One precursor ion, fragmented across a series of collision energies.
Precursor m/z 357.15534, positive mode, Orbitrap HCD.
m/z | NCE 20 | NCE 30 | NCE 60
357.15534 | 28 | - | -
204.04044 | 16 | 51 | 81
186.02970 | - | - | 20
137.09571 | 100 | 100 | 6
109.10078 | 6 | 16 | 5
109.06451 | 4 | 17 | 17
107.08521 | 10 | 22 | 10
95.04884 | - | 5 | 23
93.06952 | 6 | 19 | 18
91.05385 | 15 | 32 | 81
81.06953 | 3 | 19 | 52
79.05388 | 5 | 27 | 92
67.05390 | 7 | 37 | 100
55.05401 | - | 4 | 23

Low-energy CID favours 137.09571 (C9H13O+), whereas high-energy CID favours 67.05390 (C5H7+).
Q: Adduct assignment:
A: [M+H]+
Q: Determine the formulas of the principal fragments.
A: 204.04044 C9H6N3O3+, 186.02970 C9H4N3O2+, 137.09571 C9H13O+, 109.10078 C8H13+, 109.06451 C7H9O+, 107.08521 C8H11+, 95.04884 C6H7O+, 93.06952 C7H9+
Q: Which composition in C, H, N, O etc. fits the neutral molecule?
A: C18H20N4O4
Q: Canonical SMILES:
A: Cc1cc(C(=O)NC2C3CCOC3C23CCC3)nc2[nH]c(=O)[nH]c(=O)c12
